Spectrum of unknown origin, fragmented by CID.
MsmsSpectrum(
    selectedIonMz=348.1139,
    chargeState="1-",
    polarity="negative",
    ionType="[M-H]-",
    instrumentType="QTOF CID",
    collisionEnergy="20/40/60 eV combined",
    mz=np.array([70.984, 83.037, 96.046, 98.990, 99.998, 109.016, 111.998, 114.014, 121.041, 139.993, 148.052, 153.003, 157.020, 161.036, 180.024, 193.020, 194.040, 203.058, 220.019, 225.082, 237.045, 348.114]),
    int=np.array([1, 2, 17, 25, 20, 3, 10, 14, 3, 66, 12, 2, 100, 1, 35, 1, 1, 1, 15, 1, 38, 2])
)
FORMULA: C15H19N5O3S
SMILES: O=C(CSc1nncn1Cc1ccco1)NC(=O)NC1CCCC1
